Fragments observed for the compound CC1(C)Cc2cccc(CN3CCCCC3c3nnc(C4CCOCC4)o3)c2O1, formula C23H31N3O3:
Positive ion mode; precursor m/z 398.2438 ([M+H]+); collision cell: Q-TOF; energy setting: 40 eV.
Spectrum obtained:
strong (>30%): 161.097 [C11H13O+]
medium (5-30%): 119.050 [C8H7O+] 244.171 [C16H22NO+]
Ion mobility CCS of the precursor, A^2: 200.9
